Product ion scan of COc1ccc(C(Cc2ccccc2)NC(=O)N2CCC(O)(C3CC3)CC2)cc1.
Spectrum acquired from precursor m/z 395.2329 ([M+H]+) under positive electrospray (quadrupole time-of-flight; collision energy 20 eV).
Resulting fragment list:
peakList = [(124.113, 2, "C8H14N+"), (150.092, 7, "C9H12NO+"), (167.118, 21, "C9H15N2O+"), (211.112, 100, "C15H15O+"), (269.165, 26, "C17H21N2O+"), (377.223, 24, "C24H29N2O2+")]
CCS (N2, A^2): 201.0
